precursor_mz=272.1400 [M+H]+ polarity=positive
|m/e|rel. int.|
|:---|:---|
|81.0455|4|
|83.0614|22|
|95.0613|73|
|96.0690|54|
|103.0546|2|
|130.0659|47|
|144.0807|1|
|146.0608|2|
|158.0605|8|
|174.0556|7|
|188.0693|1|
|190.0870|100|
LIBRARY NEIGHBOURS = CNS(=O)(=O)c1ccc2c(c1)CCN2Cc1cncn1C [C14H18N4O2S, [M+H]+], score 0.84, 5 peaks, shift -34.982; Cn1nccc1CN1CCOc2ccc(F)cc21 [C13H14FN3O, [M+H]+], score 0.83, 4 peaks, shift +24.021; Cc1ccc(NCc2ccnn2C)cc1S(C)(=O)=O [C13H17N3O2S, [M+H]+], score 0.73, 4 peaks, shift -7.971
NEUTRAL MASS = 271.1321
CANDIDATE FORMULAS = C10H20F3N3S (-1.0 ppm), C12H18FN3O3 (-1.8 ppm), C15H17N3O2 (+2.4 ppm), C14H22ClNO2 (-4.4 ppm); 18 CHNOPSFCl formulas within 10 ppm
FORMULA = C15H17N3O2
RDBE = 9
SMILES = c1ncc(CN2CCc3cc(C(=O)OC)ccc32)n1C
NAME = methyl 1-[(1-methyl-1H-imidazol-5-yl)methyl]-2,3-dihydro-1H-indole-5-carboxylate
INSTRUMENT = Bruker timsTOF Pro 2
COLLISION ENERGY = 40 eV
CCS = 171.7
